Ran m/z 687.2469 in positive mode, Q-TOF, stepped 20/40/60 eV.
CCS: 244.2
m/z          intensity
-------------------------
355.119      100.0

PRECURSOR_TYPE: [2M+Na]+
Formula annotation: C16H17FN4O3
Precursor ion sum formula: C32H34F2N8NaO6+
